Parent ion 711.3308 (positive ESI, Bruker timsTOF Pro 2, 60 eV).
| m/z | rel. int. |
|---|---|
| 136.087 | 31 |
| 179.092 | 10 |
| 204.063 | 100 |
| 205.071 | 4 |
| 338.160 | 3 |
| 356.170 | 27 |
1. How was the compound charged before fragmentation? [2M+H]+
2. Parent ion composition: C32H41F6N10O2+
3. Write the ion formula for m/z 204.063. C9H9F3NO+
4. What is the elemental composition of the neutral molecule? C16H20F3N5O
5. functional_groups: amide; trifluoromethyl
6. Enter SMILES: c1(C(=O)NCCc2nnc3n2CCC3)cc(C)n(CC(F)(F)F)c1C
